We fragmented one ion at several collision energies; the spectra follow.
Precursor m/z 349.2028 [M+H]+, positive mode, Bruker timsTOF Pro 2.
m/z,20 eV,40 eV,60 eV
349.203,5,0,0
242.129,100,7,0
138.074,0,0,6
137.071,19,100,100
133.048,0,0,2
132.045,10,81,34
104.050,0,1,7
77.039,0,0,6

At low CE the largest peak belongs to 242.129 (C14H16N3O+); by high CE, 137.071 (C7H9N2O+) is largest.
1. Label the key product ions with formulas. 242.129 C14H16N3O+, 137.071 C7H9N2O+, 132.045 C8H6NO+
2. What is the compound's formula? C21H24N4O
3. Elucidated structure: Cc1nn(C)c(C)c1C(=O)Nc1ccccc1CN(C)c1ccccc1
